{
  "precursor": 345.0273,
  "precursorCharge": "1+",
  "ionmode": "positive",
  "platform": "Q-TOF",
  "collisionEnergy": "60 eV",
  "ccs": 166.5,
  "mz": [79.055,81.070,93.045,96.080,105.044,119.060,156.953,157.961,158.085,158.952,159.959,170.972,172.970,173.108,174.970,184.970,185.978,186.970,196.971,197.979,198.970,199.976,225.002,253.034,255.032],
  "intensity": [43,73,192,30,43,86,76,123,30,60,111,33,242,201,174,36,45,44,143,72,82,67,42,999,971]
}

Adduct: [M+H]+
Formula: C13H17BrN2O2S
Smiles: O=S1(=O)CCC2(CCCN(c3cc(Br)ccn3)C2)C1
